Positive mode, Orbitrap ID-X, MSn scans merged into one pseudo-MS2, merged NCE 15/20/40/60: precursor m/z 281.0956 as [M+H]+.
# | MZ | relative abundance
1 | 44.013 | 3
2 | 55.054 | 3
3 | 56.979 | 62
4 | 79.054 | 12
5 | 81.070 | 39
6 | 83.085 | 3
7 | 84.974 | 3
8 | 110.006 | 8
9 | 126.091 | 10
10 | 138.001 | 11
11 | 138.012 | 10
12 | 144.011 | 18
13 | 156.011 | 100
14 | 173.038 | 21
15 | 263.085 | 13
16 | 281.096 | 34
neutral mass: 280.0882
candidate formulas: C13H16N2O3S (+0.6 ppm), C12H18ClFO4 (+2.0 ppm), C8H17ClN6OS (+3.6 ppm), C10H14F2N2O5 (+4.4 ppm); 16 CHNOPSFCl formulas within 5 ppm
formula: C13H16N2O3S
fragments: 173.038 C6H9N2O2S+, 156.011 C6H6NO2S+, 81.070 C6H9+
rdbe: 7
smiles: O=C(O)c1csc(CCNC(=O)C2CC=CCC2)n1
